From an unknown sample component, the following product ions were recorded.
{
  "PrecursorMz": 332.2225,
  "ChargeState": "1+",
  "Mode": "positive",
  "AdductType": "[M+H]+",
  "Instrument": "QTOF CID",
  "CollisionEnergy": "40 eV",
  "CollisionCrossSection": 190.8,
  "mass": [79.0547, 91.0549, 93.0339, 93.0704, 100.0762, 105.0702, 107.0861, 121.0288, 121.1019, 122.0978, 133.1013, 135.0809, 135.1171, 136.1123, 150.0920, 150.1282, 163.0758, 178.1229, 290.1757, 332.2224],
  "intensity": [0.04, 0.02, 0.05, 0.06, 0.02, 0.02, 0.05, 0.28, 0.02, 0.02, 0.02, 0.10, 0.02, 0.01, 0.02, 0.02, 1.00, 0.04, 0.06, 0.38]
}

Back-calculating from [M+H]+, 332.2225 - 1.0073 yields a neutral mass of 331.2152 Da.
How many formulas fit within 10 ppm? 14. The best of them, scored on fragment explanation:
C13H29N7OS -0.6 ppm, 30%
C20H29NO3 +1.4 ppm, 99%
C14H30N5O2P +4.6 ppm, 30%
C13H26FN7O2 +6.1 ppm, 28%
C18H28F3NO +8.8 ppm, 28%
Top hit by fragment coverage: C20H29NO3 [+1.4 ppm, RDBE 7]
Sub-formulas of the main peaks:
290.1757 C17H24NO3+, loss of propene (C3H6)
163.0758 C10H11O2+, loss of C10H19NO
135.0809 C9H11O+, loss of C11H19NO2
121.0288 C7H5O2+, loss of C13H25NO
93.0704 C7H9+, loss of C13H21NO3
Substructures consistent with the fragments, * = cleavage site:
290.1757 *Oc1cccc(C(=O)N2CCC3(CCC(O)CC3)CC2)c1
163.0758 *C(=O)c1cccc(OCCC)c1
135.0809 *c1cccc(OCCC)c1
121.0288 *Oc1cccc(C(*)=O)c1
Annotation: CCCOc1cccc(C(=O)N2CCC3(CCC(O)CC3)CC2)c1, C20H29NO3
